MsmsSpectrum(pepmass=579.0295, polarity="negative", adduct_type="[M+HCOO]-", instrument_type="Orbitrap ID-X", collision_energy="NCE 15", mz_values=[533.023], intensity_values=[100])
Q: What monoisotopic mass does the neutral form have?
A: 534.0316
Q: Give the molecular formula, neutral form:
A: C25H18Cl3FN2O4
Q: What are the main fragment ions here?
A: 533.023 C25H17Cl3FN2O4-
Q: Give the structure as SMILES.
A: Cc1cn(C(=O)c2c(-c3c(Cl)cc(Cl)cc3Cl)noc2C(C)(C)F)c2cccc(C=CC(=O)O)c12
Q: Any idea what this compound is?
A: Safusidenib
